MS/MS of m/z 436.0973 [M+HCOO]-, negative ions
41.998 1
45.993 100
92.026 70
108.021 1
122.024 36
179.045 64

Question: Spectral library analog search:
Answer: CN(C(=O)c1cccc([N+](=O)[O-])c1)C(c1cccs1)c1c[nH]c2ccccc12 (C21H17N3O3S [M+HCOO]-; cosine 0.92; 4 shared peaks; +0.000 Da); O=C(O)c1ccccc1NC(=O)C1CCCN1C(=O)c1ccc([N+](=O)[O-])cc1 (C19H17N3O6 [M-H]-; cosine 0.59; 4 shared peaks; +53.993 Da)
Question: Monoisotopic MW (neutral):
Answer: 391.0991
Question: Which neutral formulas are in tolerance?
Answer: C21H17N3O3S (+0.1 ppm), C19H19FNO5P (+1.6 ppm), C14H19F5NO4P (+4.9 ppm); 78 CHNOPSFCl formulas within 5 ppm
Question: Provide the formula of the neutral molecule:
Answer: C21H17N3O3S
Question: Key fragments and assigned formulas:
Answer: 122.024 C6H4NO2-; 45.993 NO2-
Question: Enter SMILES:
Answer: c12ccccc1c(C(c1cccs1)N(C)C(=O)c1ccccc1[N+](=O)[O-])c[nH]2
Question: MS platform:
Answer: Orbitrap ID-X, MSn scans merged into one pseudo-MS2
Question: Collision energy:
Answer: NCE 15/20/40/60 merged
